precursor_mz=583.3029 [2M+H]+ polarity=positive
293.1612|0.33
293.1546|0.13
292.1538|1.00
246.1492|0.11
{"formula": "C16H21NO4", "rdbe": "7", "groups": "carboxylic acid, amide, benzene ring, pyrrolidine", "smiles": "CCOc1ccc(CC(=O)N2CCC(C)(C(=O)O)C2)cc1", "name": "1-[2-(4-ethoxyphenyl)acetyl]-3-methylpyrrolidine-3-carboxylic acid", "instrument": "Bruker timsTOF Pro 2", "collision_energy": "40 eV", "ccs": "236.0"}
